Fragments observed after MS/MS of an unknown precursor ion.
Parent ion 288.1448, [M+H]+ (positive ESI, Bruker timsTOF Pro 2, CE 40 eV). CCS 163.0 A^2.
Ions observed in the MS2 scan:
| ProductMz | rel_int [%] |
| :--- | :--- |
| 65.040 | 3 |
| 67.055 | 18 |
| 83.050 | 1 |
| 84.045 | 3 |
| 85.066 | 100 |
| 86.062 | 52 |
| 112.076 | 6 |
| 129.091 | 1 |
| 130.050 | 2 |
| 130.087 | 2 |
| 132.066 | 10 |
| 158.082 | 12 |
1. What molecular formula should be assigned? C13H21NO6
2. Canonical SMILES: O=C(C(C)OCC1CCCO1)N1CCOCC1C(=O)O
